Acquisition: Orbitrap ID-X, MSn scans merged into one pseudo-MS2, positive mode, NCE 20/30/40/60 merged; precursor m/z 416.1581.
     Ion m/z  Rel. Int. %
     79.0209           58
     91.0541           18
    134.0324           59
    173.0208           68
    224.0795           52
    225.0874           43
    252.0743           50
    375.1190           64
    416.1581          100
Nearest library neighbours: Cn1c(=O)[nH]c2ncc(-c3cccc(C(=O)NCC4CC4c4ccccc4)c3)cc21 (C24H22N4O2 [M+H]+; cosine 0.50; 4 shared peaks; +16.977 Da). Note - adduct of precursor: [M+Na]+. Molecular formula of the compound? C22H23N3O4. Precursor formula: C22H23N3NaO4+. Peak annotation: 375.1190 C19H18N3NaO4+, 173.0208 C8H6NaO3+, 134.0324 C4H5N3NaO+. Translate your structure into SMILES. C=CCOc1cc(OC)ccc1C(=O)NC(C)c1nc(Cc2ccccc2)no1.
